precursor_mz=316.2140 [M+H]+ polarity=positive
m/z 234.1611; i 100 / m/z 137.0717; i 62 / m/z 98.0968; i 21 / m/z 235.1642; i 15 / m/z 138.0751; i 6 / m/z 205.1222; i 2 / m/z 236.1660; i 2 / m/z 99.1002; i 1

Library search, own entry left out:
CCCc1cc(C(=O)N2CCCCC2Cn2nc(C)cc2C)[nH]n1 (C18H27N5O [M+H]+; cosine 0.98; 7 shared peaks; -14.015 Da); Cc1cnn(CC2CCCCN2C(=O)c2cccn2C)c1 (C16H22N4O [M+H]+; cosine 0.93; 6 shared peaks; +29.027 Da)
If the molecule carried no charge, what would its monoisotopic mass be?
315.2059
Formulas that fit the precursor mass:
C9H27ClFN9 (+1.7 ppm), C17H25N5O (+2.6 ppm), C12H25F4N5 (+6.7 ppm); 10 CHNOPSFCl formulas within 10 ppm
What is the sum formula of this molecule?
C17H25N5O
Assigned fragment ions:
234.1611 C13H20N3O+; 137.0717 C7H9N2O+; 98.0968 C6H12N+
Total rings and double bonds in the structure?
8
Proposed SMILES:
c1(C(=O)N2CCCCC2Cn2cc(C)cn2)cc(CCC)n[nH]1
Which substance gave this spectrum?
2-[(4-methyl-1H-pyrazol-1-yl)methyl]-1-(3-propyl-1H-pyrazole-5-carbonyl)piperidine
MS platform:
Bruker timsTOF Pro 2
Which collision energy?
40 eV
CCS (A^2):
181.2
